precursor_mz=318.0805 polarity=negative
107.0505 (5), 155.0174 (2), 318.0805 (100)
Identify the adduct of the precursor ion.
[M-H]-
Formula:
C16H17NO4S
Fragment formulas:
107.0505 C7H7O-
Index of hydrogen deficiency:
9
Enter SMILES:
Cc1ccc(S(=O)(=O)NC(=O)COc2ccccc2C)cc1
Which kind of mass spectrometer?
Orbitrap ID-X
Which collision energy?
NCE 20
